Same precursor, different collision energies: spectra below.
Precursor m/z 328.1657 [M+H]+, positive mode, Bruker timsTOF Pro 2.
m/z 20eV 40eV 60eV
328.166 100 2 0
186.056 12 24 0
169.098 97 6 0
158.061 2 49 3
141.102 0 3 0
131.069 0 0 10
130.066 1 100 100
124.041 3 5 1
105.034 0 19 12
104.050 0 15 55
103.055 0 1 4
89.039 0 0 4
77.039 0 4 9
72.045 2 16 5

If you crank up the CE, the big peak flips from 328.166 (C18H22N3O3+) to 130.066 (C9H8N+).
Proposed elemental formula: C18H21N3O3
Enter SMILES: Cc1nc(-c2ccccc2)oc1C(=O)N1CCC(C(=O)N(C)C)C1
